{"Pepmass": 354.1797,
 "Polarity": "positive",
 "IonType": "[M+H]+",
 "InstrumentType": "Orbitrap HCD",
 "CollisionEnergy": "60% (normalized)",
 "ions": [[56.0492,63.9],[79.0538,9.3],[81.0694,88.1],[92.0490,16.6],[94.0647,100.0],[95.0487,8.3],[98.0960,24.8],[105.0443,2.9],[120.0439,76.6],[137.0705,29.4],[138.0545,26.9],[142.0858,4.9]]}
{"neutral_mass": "353.1739", "precursor_ion": "C20H24N3O3+", "fragments": "138.0545 C7H8NO2+, 137.0705 C7H9N2O+, 120.0439 C7H6NO+, 98.0960 C6H12N+, 94.0647 C6H8N+, 92.0490 C6H6N+, 81.0694 C6H9+, 56.0492 C3H6N+", "formula": "C20H23N3O3", "rdbe": "11", "smiles": "O=C(Nc1ccccc1)NC1CCCC(OC(=O)Nc2ccccc2)C1"}
